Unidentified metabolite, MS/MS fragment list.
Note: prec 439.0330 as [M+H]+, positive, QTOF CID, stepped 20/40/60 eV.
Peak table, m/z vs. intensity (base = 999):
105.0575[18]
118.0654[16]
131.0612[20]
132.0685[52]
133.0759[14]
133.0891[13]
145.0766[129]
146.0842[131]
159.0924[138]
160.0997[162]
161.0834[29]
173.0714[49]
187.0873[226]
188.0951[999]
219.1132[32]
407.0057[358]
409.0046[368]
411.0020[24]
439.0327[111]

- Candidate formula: C18H19BrN2O4S
- Report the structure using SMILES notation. COCCN1C(=O)CCc2cc(NS(=O)(=O)c3ccccc3Br)ccc21
